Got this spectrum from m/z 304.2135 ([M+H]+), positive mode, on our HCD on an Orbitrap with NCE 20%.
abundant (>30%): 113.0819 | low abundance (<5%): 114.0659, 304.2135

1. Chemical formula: C16H25N5O
2. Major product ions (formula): 113.0819 C4H9N4+
3. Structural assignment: C1C2CC3CC(C2)C(CNC(=O)NCc2ncn(C)n2)C1C3
